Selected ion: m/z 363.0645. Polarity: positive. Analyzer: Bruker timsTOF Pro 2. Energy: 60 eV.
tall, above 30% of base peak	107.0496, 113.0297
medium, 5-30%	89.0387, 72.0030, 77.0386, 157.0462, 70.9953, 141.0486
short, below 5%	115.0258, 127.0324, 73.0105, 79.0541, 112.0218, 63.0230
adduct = [M+H]+
formula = C14H16F2N2O3S2
diagnostic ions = 107.0496 = hydroxybenzyl, 77.0386 = phenyl
smiles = Cc1nc(C)c(S(=O)(=O)N(C)Cc2ccc(OC(F)F)cc2)s1
